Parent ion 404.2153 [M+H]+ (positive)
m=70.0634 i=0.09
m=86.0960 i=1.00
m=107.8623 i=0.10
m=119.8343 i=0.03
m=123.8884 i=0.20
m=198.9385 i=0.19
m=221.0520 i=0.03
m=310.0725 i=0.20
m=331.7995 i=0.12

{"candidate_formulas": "C25H29N3S (-0.5 ppm), C22H27F2N3O2 (+2.2 ppm), C14H32ClF2N7S (-4.0 ppm); 79 CHNOPSFCl formulas within 10 ppm", "formula": "C22H27F2N3O2", "smiles": "CC(C)(C)C(NC(=O)NC(Cc1ccccc1F)Cc1ccccc1F)C(N)=O", "instrument": "Bruker timsTOF Pro 2", "collision_energy": "40 eV", "ccs": "270.6"}
